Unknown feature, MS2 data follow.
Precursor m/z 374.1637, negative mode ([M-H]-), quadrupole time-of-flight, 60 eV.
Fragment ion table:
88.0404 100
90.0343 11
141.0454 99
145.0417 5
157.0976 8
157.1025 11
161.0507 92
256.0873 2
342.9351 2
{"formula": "C18H22FN5O3", "smiles": "c1c(CNC(=O)N2CCN(C(=O)COC)CC2)ccc(-n2ccnc2)c1F"}
